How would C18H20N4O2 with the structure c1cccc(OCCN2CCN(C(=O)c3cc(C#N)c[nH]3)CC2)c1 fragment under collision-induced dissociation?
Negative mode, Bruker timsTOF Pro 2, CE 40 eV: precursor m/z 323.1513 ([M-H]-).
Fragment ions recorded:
big peaks: 91.0302 93.0345 160.0518 229.1103 323.1533. mid-size peaks: 90.0226 104.0382 117.0455 118.0173 201.0775 203.0943. small peaks: 146.0363.
Collision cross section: 190.7
